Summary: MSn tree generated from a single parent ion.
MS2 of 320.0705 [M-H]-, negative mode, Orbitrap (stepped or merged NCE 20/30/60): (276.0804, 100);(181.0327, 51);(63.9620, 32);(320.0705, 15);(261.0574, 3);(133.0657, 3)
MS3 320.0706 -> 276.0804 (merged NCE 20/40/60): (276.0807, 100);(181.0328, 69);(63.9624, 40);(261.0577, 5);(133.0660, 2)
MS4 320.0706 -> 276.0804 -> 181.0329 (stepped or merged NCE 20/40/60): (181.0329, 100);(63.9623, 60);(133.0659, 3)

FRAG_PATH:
C14H14N3O4S- -(CO2)-> C13H14N3O2S- -(C4H5N3)-> C9H9O2S-
Formula: C14H15N3O4S
Elucidated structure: Cn1ncc(NS(=O)(=O)c2ccc3c(c2)CCC3)c1C(=O)O
